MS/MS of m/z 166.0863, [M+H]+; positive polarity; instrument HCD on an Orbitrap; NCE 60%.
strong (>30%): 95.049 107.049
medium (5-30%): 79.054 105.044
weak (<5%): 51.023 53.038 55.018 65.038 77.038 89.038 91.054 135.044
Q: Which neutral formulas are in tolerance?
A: C9H11NO2 (+0.3 ppm)
Q: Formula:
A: C9H11NO2
Q: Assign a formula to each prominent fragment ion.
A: 135.044 C8H7O2+, 107.049 C7H7O+, 95.049 C6H7O+, 79.054 C6H7+, 77.038 C6H5+
Q: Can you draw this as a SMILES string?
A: CNCc1ccc(C(=O)O)cc1
